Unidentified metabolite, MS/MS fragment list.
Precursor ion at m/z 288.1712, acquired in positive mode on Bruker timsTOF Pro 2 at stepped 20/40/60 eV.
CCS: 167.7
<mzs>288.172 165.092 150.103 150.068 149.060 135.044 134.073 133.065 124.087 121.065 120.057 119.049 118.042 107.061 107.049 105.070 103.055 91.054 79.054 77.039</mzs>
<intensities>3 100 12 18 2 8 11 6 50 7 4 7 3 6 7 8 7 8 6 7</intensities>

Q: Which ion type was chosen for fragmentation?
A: [M+H]+
Q: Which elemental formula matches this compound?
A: C16H21N3O2
Q: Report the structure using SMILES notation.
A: COc1ccc(C(C)Nc2nc(C)cc(C)n2)cc1OC
